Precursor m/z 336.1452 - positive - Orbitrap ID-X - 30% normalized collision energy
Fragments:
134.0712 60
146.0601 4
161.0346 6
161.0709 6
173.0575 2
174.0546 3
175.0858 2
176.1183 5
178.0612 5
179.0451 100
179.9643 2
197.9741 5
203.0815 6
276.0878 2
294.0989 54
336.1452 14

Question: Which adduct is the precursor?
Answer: [M+H]+
Question: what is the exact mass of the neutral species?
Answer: 335.1382
Question: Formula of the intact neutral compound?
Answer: C18H17N5O2
Question: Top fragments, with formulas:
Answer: 294.0989 C15H12N5O2+, 178.0612 C8H8N3O2+, 176.1183 C10H14N3+, 161.0346 C8H5N2O2+, 134.0712 C7H8N3+
Question: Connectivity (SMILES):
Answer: CC(C)n1ncc2ccc(NC(=O)c3cc(-c4ccco4)[nH]n3)cc21
